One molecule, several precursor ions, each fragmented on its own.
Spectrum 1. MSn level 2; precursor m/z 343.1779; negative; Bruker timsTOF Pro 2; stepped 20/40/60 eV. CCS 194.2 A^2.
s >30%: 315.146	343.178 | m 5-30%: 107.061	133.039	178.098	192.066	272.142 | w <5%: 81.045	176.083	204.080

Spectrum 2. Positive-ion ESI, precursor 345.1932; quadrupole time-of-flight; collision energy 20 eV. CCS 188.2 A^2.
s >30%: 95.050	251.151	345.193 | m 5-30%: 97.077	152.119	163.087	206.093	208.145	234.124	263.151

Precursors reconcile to 344.1852 from 343.1779 as [M-H]-; 344.1859 from 345.1932 as [M+H]+.
Q: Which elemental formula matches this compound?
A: C18H24N4O3
Q: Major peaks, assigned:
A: from the [M+H]+ precursor, 251.151 C12H19N4O2+, 234.124 C12H16N3O2+, 208.145 C11H18N3O+, 206.093 C10H12N3O2+, 95.050 C6H7O+
Q: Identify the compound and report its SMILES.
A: CCN1C(=O)CC(C(=O)NCc2ccc(C)o2)C1c1nccn1CC
